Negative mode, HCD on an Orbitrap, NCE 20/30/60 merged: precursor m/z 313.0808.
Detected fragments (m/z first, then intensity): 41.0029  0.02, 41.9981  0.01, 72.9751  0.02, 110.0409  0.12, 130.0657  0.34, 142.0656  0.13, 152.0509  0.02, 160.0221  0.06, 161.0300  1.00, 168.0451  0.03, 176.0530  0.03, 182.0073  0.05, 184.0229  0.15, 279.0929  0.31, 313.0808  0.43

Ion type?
[M-H]-
What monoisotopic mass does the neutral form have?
314.0889
Write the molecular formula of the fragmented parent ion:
C17H14FN2OS-
Annotated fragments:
184.0229 C11H6NS-; 161.0300 C9H7NS-; 160.0221 C9H6NS-; 130.0657 C9H8N-; 110.0409 C6H5FN-
Ion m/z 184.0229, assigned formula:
C11H6NS-
Loss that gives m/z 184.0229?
C6H8FNO
MolecularFormula:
C17H15FN2OS
Ring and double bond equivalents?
11
Which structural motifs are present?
amide, thioether, benzene ring, indole, aryl fluoride
Suggested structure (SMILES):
Cc1[nH]c2ccccc2c1SCC(=O)Nc1ccc(F)cc1
